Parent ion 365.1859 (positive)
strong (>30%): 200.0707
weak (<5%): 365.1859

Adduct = [M+H]+
Formula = C22H24N2O3
Fragments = 200.0707 C12H10NO2+
Smiles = CCOc1ccccc1CCNC(=O)C=Cc1c[nH]c2c(OC)cccc12
Instrument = Orbitrap ID-X
Collision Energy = 15% (normalized)
